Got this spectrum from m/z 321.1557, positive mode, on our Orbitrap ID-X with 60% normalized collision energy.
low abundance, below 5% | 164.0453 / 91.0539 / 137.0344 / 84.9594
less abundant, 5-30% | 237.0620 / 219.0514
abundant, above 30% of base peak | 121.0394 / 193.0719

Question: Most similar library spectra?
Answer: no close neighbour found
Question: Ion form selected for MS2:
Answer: [M+H]+
Question: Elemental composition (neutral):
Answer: C15H20N4O4
Question: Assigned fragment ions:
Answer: 237.0620 C9H9N4O4+, 219.0514 C9H7N4O3+, 193.0719 C8H9N4O2+, 164.0453 C7H6N3O2+
Question: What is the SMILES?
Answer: CCOc1ccc(-c2noc(CNC(=O)OC(C)(C)C)n2)cn1
